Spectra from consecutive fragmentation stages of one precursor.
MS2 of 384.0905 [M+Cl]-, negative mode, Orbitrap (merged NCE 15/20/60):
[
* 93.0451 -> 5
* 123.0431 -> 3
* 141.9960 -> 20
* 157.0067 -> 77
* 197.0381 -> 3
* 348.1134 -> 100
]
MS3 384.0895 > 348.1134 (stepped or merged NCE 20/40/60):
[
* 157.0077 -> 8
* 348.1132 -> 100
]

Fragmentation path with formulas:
C15H19ClN5O3S- -(ClH)-> C15H18N5O3S-
FORMULA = C15H19N5O3S
NAME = N-[1-(3-ETHOXYPYRAZIN-2-YL)PYRROLIDIN-3-YL]PYRIDINE-3-SULFONAMIDE
SMILES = CCOc1nccnc1N1CCC(NS(=O)(=O)c2cccnc2)C1
